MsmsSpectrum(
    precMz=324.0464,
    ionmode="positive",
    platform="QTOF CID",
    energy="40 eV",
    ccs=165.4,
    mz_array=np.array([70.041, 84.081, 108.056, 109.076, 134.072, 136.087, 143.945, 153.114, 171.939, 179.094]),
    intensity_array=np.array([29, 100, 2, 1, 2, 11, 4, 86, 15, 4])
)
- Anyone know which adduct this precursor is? [M+H]+
- Calculate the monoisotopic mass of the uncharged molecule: 323.0382
- Empirical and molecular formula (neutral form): C12H14BrN5O
- What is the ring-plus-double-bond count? 8
- Please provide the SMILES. c1(C(=O)N2CCCCC2c2nc[nH]n2)cc(Br)c[nH]1
